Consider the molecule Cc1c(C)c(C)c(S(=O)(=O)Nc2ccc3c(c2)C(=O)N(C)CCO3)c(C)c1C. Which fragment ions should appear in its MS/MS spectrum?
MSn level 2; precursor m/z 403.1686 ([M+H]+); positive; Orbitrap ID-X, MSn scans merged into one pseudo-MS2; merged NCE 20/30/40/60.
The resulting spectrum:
78.034 (288, C5H4N+), 80.013 (418, C4H2NO+), 106.029 (464, C6H4NO+), 134.023 (457, C7H4NO2+), 152.034 (644), 191.081 (999, C10H11N2O2+), 192.089 (133, C10H12N2O2+), 403.168 (414, C21H27N2O4S+)
